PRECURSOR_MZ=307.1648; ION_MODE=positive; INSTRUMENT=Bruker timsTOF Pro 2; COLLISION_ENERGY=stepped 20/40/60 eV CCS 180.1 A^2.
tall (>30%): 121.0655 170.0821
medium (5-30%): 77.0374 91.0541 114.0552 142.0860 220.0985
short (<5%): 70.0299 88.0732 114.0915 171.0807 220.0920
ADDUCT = [M+H]+
CANDIDATE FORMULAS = C16H22N2O4 (-1.4 ppm), C12H18N8O2 (+7.4 ppm), C9H22ClF3N6 (+9.4 ppm); 25 CHNOPSFCl formulas within 10 ppm
FORMULA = C16H22N2O4
FRAGMENTS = 220.0985 C12H14NO3+, 170.0821 C8H12NO3+, 142.0860 C7H12NO2+, 121.0655 C8H9O+, 91.0541 C7H7+
NEUTRAL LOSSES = C4H9NO (morpholine) to 220.0985
DIAGNOSTIC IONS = 91.0541 = benzyl/tropylium; 77.0374 = phenyl
SMILES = COc1cccc(CNC(=O)CCC(=O)N2CCOCC2)c1
